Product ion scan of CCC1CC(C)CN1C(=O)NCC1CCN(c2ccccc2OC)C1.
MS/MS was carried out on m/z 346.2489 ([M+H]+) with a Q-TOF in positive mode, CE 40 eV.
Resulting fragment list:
LARGE [above 30% of base peak]:
233.129
MEDIUM [5-30%]:
112.112,136.076,140.108,188.108,190.123
SMALL [below 5%]:
97.101,114.128,162.092
CCS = 185.4
